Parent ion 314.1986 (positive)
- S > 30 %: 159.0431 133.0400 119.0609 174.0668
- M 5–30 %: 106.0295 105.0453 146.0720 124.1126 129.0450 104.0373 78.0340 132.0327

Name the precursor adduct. [M+H]+. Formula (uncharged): C17H23N5O. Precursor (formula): C17H24N5O+. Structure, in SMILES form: CC1CN(C2CC2)CC1NC(=O)c1c[nH]cc1-c1cnn(C)c1. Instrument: Bruker timsTOF Pro 2. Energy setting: 60 eV. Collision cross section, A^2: 177.3.
